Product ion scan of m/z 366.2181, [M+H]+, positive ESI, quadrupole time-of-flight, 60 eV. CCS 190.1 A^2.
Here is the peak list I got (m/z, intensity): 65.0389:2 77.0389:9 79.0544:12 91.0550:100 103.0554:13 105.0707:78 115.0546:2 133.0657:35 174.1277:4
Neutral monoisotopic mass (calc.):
365.2103
Can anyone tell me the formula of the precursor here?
C22H28N3O2+
Can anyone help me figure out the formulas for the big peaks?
133.0657 C9H9O+; 105.0707 C8H9+; 91.0550 C7H7+
Peak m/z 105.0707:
C8H9+
Lost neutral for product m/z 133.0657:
C13H19N3O
Motif-indicating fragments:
91.0550 = benzyl/tropylium, 77.0389 = phenyl
Chemical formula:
C22H27N3O2
Count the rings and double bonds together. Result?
11
Which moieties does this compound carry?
tertiary amine, urea, benzene ring, piperidine
Annotated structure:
O=C(NC1CCN(Cc2ccccc2)CC1)NC1CCOc2ccccc21
Which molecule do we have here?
3-(1-benzylpiperidin-4-yl)-1-(3,4-dihydro-2H-1-benzopyran-4-yl)urea
